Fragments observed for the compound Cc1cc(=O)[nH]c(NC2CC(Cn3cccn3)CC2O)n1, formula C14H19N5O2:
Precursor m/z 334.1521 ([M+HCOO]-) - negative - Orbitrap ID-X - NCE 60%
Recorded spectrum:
#m/z | intensidade | atribuição
41.9981 | 100 | CNO-
67.0296 | 57 | C3H3N2-
124.0511 | 46 | C5H6N3O-
44.9977 | 25 | 
81.0452 | 22 | C4H5N2-
136.0511 | 6 | C6H6N3O-
109.0403 | 4 | C5H5N2O-
83.0496 | 3 | C5H7O-
